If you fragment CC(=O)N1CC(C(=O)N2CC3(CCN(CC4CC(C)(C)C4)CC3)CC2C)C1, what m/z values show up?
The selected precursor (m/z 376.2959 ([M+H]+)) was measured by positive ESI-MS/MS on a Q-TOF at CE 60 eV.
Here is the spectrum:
| m/z | rel. int. |
|---|---|
| 96.0810 | 329 |
| 109.1015 | 262 |
| 136.1124 | 281 |
| 138.1283 | 999 |
| 155.1546 | 290 |
| 167.1551 | 357 |
| 181.1341 | 375 |
| 209.1654 | 817 |
